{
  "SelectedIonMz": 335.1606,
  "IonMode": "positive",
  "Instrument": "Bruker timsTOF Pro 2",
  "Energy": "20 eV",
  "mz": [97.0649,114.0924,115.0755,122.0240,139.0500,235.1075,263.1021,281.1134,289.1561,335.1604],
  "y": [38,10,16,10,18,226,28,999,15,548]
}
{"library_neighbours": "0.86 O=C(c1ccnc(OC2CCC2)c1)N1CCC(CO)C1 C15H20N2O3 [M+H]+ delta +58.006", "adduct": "[M+H]+", "candidate_formulas": "C23H20F2 (0.0 ppm), C17H22N2O5 (+1.4 ppm), C16H27ClO5 (-4.1 ppm), C11H23N6O4P (+4.4 ppm), C14H26N2O5S (-8.7 ppm); 48 CHNOPSFCl formulas within 10 ppm", "formula": "C17H22N2O5", "fragments": "281.1134 C13H17N2O5+, 235.1075 C12H15N2O3+, 97.0649 C6H9O+", "smiles": "O=C(NC(C(=O)O)C1CCCOC1)c1ccnc(OC2CCC2)c1"}
